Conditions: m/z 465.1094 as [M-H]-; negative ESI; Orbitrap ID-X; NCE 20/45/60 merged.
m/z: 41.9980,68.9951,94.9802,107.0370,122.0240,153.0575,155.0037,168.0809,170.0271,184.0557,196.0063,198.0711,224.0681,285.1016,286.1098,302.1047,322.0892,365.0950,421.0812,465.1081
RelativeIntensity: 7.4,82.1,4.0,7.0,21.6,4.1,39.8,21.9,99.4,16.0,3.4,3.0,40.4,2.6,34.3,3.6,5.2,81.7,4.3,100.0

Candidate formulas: C14H26Cl2F6N4S (+1.6 ppm), C22H21F3N2O4S (-1.6 ppm), C16H21ClF2N6O6 (-2.7 ppm); 188 CHNOPSFCl formulas within 5 ppm. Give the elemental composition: C22H21F3N2O4S. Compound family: Benzene and substituted derivatives / Anilides. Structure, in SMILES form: FC(F)(F)c1ccccc1-c1c(C)c(C(=O)Nc2ccc(S(C)(=O)=O)cc2)cn1CCO. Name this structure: Esaxerenone.
